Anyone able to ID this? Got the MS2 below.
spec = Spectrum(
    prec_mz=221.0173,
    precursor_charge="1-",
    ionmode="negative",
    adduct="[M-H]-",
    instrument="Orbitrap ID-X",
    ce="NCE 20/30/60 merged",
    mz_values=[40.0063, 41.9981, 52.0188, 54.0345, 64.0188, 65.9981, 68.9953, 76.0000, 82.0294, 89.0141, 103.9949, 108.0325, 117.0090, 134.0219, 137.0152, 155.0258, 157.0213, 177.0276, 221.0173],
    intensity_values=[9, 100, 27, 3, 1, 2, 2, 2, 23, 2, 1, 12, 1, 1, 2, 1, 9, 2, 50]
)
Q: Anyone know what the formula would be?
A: C7H5F3N2O3
Q: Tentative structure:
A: O=C(O)C1CC1c1nc(C(F)(F)F)no1
